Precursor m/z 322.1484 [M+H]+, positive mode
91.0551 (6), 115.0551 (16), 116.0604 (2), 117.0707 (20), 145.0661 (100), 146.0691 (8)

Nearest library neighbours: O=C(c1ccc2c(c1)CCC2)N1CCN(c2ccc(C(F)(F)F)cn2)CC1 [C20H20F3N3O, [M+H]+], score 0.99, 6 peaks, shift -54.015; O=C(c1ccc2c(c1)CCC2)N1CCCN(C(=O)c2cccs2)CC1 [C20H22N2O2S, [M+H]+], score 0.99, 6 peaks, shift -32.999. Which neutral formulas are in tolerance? C7H19ClF3N9 (+2.2 ppm), C15H17F2N5O (+3.1 ppm), C17H23NO3S (+3.9 ppm), C12H21F2N5OS (-7.4 ppm); 30 CHNOPSFCl formulas within 10 ppm. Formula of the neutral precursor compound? C17H23NO3S. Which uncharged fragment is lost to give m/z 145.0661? C7H15NO2S. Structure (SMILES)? CC(CS(C)(=O)=O)N(C(=O)c1ccc2c(c1)CCC2)C1CC1. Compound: N-cyclopropyl-N-(1-methanesulfonylpropan-2-yl)-2,3-dihydro-1H-indene-5-carboxamide. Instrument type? Bruker timsTOF Pro 2. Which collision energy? stepped 20/40/60 eV.
